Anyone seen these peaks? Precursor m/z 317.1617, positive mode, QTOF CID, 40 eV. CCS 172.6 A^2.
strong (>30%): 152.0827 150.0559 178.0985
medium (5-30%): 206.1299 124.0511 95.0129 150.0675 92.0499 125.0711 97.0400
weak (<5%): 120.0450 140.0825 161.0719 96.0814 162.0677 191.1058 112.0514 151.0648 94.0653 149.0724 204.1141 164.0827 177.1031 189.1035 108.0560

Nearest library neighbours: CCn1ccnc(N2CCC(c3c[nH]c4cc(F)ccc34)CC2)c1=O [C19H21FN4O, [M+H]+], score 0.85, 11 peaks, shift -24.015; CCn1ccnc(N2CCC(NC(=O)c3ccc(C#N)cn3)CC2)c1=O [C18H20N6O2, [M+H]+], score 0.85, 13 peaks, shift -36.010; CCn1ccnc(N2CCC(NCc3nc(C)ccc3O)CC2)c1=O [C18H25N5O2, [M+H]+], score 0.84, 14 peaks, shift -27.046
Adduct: [M+H]+
Top-ranked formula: C16H20N4O3
Major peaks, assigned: 206.1299 C11H16N3O+; 178.0985 C9H12N3O+; 152.0827 C7H10N3O+; 150.0559 C8H8NO2+; 124.0511 C5H6N3O+
Putative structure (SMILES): CCn1ccnc(N2CCC(NC(=O)c3ccco3)CC2)c1=O
